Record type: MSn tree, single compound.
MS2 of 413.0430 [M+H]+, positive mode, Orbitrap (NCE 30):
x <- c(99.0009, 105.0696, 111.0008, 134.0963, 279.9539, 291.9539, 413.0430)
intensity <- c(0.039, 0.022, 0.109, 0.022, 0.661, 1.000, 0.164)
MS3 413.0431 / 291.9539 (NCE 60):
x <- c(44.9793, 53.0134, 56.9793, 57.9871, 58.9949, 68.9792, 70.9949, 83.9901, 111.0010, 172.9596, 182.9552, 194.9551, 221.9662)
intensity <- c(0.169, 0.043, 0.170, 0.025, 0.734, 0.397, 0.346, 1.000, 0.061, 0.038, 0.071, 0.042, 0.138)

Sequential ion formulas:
C19H18BrN4S+, minus C8H11N gives C11H7BrN3S+
FORMULA	C19H17BrN4S
SMILES	Brc1ccc(-c2nnc3sc(CNCCc4ccccc4)cn23)cc1
